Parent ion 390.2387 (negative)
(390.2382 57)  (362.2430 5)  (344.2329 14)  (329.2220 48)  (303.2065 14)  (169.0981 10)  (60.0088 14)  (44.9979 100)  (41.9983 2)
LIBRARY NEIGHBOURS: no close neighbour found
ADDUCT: [M-H]-
NEUTRAL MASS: 391.2471
FORMULA: C21H33N3O4
PRECURSOR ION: C21H32N3O4-
CLASS: Hybrid peptides
SMILES: CNC(=O)C(NC(=O)C(CCCc1ccccc1)C(C)N(O)C=O)C(C)(C)C
INSTRUMENT: Orbitrap ID-X
COLLISION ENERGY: NCE 15
